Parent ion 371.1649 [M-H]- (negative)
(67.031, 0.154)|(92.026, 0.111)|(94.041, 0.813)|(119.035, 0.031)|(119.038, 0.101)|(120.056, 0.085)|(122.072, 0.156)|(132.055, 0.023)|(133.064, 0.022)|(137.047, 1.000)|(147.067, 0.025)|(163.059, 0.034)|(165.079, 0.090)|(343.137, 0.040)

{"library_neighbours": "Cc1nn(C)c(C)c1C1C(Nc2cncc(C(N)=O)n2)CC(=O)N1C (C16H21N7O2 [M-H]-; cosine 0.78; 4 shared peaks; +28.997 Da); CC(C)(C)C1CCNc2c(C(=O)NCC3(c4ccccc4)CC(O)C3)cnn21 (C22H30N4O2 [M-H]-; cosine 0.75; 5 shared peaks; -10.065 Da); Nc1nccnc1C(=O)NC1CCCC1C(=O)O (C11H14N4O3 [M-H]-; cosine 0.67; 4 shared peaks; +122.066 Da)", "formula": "C20H25ClN4O", "smiles": "C1CCCCC(c2ccc(Cl)cc2)C1NC(=O)c1cnn2c1NCCC2", "instrument": "Bruker timsTOF Pro 2", "collision_energy": "60 eV", "ccs": "192.4"}
